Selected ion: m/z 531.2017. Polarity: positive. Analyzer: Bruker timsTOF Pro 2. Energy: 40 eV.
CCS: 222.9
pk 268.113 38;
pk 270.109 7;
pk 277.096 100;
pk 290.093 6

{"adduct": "[2M+Na]+", "formula": "C12H15FN2O3", "fragments": "277.096 C12H15FN2NaO3+"}
